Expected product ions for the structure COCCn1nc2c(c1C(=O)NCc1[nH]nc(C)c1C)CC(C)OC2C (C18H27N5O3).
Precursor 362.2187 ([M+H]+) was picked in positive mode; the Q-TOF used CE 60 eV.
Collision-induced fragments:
<pre>
- 109.0771 <100.0> C6H9N2+
- 133.0769 <31.0> C8H9N2+
- 135.0568 <24.8> C7H7N2O+
- 106.0659 <17.1>
- 161.0719 <16.2> C9H9N2O+
- 92.0503 <14.8> C6H6N+
- 121.0771 <11.1> C7H9N2+
- 80.0500 <10.5> C5H6N+
- 79.0548 <10.3>
- 77.0394 <9.9>
</pre>
CCS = 194.1
